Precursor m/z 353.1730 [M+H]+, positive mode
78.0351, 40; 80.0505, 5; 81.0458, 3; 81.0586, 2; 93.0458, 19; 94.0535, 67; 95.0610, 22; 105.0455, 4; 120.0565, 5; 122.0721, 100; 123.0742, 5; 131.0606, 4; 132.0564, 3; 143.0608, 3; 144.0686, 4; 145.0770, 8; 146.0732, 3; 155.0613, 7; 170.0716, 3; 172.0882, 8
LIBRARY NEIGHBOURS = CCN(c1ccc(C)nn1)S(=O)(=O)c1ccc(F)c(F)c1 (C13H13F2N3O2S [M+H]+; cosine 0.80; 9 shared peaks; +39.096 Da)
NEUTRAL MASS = 352.1648
FORMULA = C18H20N6O2
SMILES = COC1(c2nc(-c3ccccn3)no2)CCN(Cc2ncccn2)CC1
INSTRUMENT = Bruker timsTOF Pro 2
COLLISION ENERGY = 60 eV
CCS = 187.9
